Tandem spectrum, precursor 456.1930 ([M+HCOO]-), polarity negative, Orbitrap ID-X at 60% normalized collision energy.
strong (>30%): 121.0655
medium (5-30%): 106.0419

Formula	C26H25N3O2
Rdbe	16
Class	Organoheterocyclic compounds > Quinolines and derivatives > Aminoquinolines and derivatives
Groups	amide; benzene ring; pyridine
Smiles	CCc1ccc(OCc2ccccc2C(=O)Nc2ccc3nc(C)cc(N)c3c2)cc1
